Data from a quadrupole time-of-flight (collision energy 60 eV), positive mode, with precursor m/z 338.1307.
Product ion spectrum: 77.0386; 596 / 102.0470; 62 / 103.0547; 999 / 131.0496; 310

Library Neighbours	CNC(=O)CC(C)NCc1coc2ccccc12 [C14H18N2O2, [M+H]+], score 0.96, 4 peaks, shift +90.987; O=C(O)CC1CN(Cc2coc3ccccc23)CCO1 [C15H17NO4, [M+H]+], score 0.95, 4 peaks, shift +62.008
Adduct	[M+H]+
Candidate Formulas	C14H19F4N3S (-0.5 ppm), C19H16FN3O2 (+2.3 ppm), C10H22ClF2N3O5 (+5.4 ppm), C17H24NO2PS (-9.2 ppm), C24H16FN (-9.7 ppm); 63 CHNOPSFCl formulas within 10 ppm
Formula	C19H16FN3O2
Precursor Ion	C19H17FN3O2+
Fragments	131.0496 C9H7O+; 103.0547 C8H7+; 77.0386 C6H5+
Smiles	C=Cc1ccc(C(=O)NC(C)c2nc(-c3cccc(F)c3)no2)cc1
